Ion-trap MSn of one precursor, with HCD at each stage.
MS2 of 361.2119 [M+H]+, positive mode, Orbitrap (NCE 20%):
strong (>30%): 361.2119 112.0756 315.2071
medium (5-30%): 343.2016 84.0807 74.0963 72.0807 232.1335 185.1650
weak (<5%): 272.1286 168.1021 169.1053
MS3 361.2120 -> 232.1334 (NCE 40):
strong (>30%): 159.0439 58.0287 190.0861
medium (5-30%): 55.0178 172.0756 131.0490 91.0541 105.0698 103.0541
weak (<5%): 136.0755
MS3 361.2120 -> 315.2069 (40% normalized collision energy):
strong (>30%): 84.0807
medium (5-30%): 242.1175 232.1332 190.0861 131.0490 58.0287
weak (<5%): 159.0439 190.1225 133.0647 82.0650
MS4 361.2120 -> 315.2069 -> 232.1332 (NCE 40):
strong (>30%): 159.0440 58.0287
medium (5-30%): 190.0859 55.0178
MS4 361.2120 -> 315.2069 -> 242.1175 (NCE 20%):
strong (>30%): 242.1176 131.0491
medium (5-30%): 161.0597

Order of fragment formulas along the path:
C20H29N2O4+ -(C6H11NO2)-> C14H18NO2+
C20H29N2O4+ -(CH2O2)-> C19H27N2O2+ -(C5H9N)-> C14H18NO2+
C20H29N2O4+ -(CH2O2)-> C19H27N2O2+ -(C4H11N)-> C15H16NO2+
FORMULA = C20H28N2O4
SMILES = CC(C)N(C)C(=O)C1CCN(C(=O)CCc2ccc(C(=O)O)cc2)CC1
